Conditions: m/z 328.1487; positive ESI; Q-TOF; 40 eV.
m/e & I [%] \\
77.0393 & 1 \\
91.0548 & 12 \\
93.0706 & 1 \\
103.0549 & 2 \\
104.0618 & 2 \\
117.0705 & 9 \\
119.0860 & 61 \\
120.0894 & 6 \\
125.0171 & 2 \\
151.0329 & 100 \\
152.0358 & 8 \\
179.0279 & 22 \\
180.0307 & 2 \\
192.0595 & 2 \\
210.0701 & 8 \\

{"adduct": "[M+H]+", "formula": "C18H21N3OS", "fragments": "179.0279 C8H7N2OS+, 151.0329 C7H7N2S+, 119.0860 C9H11+", "diagnostic_ions": "91.0548 = benzyl/tropylium", "name": "N-methyl-2-{2-methylimidazo[2,1-b][1,3]thiazol-6-yl}-N-[1-(2-methylphenyl)ethyl]acetamide", "smiles": "Cc1cn2cc(CC(=O)N(C)C(C)c3ccccc3C)nc2s1"}
